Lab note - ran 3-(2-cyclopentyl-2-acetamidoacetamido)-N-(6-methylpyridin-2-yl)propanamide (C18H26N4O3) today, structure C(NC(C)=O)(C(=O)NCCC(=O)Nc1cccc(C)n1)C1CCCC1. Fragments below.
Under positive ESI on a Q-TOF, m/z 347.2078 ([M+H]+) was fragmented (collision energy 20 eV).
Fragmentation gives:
(98.0975, 2) | (109.0769, 13) | (140.1078, 23) | (163.0874, 40) | (168.1025, 4) | (180.1137, 30) | (239.1397, 13) | (305.1970, 2) | (347.2088, 100)
CCS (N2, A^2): 184.1
